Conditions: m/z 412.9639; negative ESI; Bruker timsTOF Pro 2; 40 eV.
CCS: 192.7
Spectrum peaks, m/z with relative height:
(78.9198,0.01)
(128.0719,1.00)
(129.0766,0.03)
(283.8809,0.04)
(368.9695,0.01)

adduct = [M-H]-
neutral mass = 413.9707
formula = C15H15BrN2O3S2
smiles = s1cc(CC(=O)N2CCCC(C(=O)O)C2)nc1-c1cc(Br)cs1
name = (3S)-1-{2-[2-(4-bromothiophen-2-yl)-1,3-thiazol-4-yl]acetyl}piperidine-3-carboxylic acid
